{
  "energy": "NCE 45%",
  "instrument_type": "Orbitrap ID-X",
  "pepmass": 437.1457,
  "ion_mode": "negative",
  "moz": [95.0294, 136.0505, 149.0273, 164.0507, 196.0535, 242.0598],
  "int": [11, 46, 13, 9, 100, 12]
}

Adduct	[M-H]-
Neutral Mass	438.1526
Formula	C23H23FN4O2S
Precursor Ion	C23H22FN4O2S-
Class	Benzoic acids and derivatives
Groups	amide; thioether; benzene ring; aryl fluoride
Smiles	CC(NC(=O)c1ccc(Oc2nccnc2N2CCSCC2)cc1)c1ccc(F)cc1
